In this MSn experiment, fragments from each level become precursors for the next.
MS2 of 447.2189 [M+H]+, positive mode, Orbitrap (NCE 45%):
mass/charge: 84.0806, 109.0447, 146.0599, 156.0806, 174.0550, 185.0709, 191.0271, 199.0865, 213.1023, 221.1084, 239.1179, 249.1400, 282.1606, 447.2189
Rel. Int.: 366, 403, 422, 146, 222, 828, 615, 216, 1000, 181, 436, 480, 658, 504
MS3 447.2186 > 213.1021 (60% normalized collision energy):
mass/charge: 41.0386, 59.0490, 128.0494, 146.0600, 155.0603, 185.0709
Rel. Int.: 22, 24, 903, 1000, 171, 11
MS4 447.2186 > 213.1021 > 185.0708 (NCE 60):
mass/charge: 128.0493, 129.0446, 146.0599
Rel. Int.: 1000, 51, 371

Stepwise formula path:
C26H28FN4O2+ -(C13H15FN2O)-> C13H13N2O+ -(C2H4)-> C11H9N2O+
formula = C26H27FN4O2
smiles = O=C(c1nccc2ccccc12)N1CCCN(C2CCN(Cc3ccc(F)cc3)C2=O)CC1
name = 1-[(4-FLUOROPHENYL)METHYL]-3-[4-(ISOQUINOLINE-1-CARBONYL)-1,4-DIAZEPAN-1-YL]PYRROLIDIN-2-ONE
